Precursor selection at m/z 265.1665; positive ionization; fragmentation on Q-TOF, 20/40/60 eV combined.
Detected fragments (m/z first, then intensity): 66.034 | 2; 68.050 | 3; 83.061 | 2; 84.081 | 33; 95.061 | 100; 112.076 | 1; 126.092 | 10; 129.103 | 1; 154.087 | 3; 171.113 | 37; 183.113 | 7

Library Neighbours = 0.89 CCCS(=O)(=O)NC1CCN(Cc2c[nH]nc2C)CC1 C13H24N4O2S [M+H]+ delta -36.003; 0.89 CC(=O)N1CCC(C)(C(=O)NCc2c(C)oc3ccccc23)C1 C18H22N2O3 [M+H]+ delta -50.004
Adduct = [M+H]+
Formula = C13H20N4O2
Precursor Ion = C13H21N4O2+
Groups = amide; pyrrolidine; pyrazole
Smiles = CC(=O)N1CCC(C)(C(=O)NCc2c[nH]nc2C)C1
